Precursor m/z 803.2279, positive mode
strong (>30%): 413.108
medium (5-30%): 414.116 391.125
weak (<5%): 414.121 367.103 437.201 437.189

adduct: [2M+Na]+
formula: C20H17F3N2O3
instrument: Bruker timsTOF Pro 2
collision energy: 20/40/60 eV combined
ccs: 265.9
